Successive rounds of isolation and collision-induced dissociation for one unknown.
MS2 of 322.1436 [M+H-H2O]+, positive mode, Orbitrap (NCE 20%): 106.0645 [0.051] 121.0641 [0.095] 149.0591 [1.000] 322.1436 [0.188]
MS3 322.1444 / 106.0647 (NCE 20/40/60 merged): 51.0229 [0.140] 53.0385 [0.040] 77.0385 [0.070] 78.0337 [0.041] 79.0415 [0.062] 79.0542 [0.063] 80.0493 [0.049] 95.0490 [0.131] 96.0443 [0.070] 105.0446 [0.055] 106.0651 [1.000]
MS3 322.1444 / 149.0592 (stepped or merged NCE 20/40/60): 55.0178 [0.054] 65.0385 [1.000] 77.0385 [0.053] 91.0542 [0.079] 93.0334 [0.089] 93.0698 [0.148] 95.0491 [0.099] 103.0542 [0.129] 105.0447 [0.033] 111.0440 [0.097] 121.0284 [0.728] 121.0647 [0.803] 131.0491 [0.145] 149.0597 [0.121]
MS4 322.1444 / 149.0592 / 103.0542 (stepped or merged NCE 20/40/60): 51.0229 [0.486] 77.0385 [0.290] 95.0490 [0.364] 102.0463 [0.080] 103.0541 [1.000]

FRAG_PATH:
C20H20NO3+, minus C13H12O3 gives C7H8N+
C20H20NO3+, minus C11H11NO gives C9H9O2+, minus CH2O2 gives C8H7+
Q: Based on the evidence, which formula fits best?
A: C20H21NO4
Q: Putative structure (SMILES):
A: CCOc1ccccc1C(=O)NCC(C)(O)c1cc2ccccc2o1
